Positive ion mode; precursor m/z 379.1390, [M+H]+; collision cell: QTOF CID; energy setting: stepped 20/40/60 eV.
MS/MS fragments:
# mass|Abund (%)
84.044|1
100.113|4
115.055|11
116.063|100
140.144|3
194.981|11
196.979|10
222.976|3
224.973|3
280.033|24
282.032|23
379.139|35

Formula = C19H27BrN2O
Smiles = CC1CCN(C(C)CNC(=O)C2(c3cccc(Br)c3)CC2)CC1
